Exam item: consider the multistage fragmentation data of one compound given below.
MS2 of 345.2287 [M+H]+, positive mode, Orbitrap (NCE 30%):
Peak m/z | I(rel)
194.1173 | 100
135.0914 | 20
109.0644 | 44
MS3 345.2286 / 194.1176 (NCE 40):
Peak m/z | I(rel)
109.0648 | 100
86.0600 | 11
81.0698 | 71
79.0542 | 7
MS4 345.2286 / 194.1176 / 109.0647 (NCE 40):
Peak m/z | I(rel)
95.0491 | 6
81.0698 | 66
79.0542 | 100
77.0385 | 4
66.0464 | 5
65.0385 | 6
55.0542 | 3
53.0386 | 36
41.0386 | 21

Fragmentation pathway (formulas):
C19H29N4O2+, minus C8H13N3 gives C11H16NO2+, minus C4H7NO gives C7H9O+
1. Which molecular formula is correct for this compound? C19H28N4O2
2. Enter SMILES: Cn1nc(C2CC2)cc1CNC(=O)C1CCCCC1N1CCCC1=O
